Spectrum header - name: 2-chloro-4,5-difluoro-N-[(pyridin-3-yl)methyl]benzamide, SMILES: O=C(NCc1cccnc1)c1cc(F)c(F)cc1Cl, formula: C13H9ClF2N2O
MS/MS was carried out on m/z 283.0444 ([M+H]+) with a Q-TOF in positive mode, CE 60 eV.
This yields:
92.0497	17	C6H6N+
93.0575	30	C6H7N+
96.9842	28
112.0124	21	C6H2F2+
146.9812	100	C6H2ClF2+
174.9800	58
